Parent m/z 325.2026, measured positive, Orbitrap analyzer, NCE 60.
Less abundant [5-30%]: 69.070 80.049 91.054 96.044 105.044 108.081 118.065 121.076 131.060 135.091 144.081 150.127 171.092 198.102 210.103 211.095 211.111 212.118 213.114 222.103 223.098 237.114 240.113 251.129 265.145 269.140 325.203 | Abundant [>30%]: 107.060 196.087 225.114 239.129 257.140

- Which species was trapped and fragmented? [M+H]+
- Monoisotopic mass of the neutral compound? 324.1950
- what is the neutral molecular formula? C19H24N4O
- What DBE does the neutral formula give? 10
- Substructures: aniline nitrogen, pyridine, morpholine, pyrimidine
- Assigned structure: C(C)(C)C1CN(c2nc(-c3ccccn3)nc3c2CCC3)CCO1
